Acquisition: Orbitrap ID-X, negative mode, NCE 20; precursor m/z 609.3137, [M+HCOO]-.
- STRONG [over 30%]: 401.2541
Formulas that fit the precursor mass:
C37H41FN2O2 (+0.5 ppm), C28H44N4O8 (-0.7 ppm), C27H53ClF3O2PS (+1.9 ppm), C31H52Cl2F2S (+3.6 ppm); 138 CHNOPSFCl formulas within 5 ppm
Molecular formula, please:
C28H44N4O8
Report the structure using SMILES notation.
Cc1cc(OCCCNCC(C)(C)C(N)=O)ccc1Cc1c(OC2OC(CO)C(O)C(O)C2O)n[nH]c1C(C)C
Compound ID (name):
Mizagliflozin
